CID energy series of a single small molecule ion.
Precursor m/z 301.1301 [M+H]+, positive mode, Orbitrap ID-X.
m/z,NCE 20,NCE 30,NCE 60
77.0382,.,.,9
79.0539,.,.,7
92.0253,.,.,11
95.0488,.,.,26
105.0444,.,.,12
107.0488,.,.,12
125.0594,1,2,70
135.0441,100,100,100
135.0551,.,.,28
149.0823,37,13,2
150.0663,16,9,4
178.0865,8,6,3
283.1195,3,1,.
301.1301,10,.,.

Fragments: 150.0663 C7H8N3O+; 149.0823 C7H9N4+; 135.0551 C7H7N2O+; 135.0441 C8H7O2+; 107.0488 C7H7O+; 95.0488 C6H7O+
Formula: C15H16N4O3
Smiles: n1ccnc(C(=O)NCCNC(=O)c2cccc(OC)c2)c1
Name: N-(2-{[(3-methoxyphenyl)carbonyl]amino}ethyl)pyrazine-2-carboxamide
